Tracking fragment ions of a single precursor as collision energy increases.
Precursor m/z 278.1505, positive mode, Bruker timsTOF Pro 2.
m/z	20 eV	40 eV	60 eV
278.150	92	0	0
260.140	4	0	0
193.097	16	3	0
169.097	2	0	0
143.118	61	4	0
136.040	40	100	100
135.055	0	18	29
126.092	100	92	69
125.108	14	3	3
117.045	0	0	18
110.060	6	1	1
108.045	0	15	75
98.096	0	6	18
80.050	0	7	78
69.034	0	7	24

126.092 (C7H12NO+) dominates at low energy and 136.040 (C7H6NO2+) at high energy.
{"adduct": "[M+H]+", "fragments": "193.097 C10H13N2O2+; 143.118 C7H15N2O+; 136.040 C7H6NO2+; 135.055 C7H7N2O+; 126.092 C7H12NO+; 125.108 C7H13N2+; 117.045 C7H5N2+; 108.045 C6H6NO+", "formula": "C14H19N3O3", "smiles": "Cc1ccc(C(=O)NC(C)CN2CCCC2=O)c(=O)[nH]1"}
